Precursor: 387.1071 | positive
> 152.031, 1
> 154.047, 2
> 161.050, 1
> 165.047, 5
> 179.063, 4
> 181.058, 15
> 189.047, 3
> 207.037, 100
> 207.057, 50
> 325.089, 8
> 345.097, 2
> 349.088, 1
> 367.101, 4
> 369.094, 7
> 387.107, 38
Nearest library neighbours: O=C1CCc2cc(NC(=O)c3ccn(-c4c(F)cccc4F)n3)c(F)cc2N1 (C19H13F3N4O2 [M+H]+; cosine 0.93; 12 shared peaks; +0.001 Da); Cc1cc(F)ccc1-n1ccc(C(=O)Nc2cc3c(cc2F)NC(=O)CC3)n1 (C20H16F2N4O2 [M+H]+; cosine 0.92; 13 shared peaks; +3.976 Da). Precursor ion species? [M+H]+. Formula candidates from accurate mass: C19H13F3N4O2 (+2.0 ppm), C19H21F3OS2 (+3.2 ppm), C21H14N4O4 (-4.4 ppm), C16H22N2O5S2 (+7.3 ppm), C18H19N4O2PS (+8.3 ppm); 175 CHNOPSFCl formulas within 10 ppm. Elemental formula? C19H13F3N4O2. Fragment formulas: 369.094 C19H12F3N4O+, 367.101 C19H13F2N4O2+, 325.089 C17H11F2N4O+, 207.057 C10H8FN2O2+. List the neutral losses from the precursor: H2O (water) to 369.094, FH (hydrogen fluoride) to 367.101. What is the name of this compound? 1-(2,4-difluorophenyl)-N-(7-fluoro-2-oxo-1,2,3,4-tetrahydroquinolin-6-yl)-1H-pyrazole-3-carboxamide. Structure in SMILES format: O=C1CCc2cc(NC(=O)c3ccn(-c4ccc(F)cc4F)n3)c(F)cc2N1. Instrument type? Bruker timsTOF Pro 2. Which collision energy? 40 eV. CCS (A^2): 199.6.
